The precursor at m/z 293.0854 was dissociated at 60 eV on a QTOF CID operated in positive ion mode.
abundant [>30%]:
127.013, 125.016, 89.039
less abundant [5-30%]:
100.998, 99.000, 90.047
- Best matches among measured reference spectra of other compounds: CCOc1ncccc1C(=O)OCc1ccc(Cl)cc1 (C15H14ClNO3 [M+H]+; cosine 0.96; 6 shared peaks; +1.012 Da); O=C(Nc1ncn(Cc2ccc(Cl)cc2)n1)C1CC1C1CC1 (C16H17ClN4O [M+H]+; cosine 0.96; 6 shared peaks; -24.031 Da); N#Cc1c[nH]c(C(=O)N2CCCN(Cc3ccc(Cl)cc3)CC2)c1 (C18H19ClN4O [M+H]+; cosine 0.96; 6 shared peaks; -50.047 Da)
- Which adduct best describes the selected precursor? [M+H]+
- From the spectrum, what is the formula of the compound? C15H14ClFN2O
- Which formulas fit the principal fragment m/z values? 90.047 C7H6+; 89.039 C7H5+
- Key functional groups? amide, secondary amine, benzene ring, aryl fluoride, aryl chloride
- Proposed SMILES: O=C(CNCc1ccccc1Cl)Nc1ccc(F)cc1
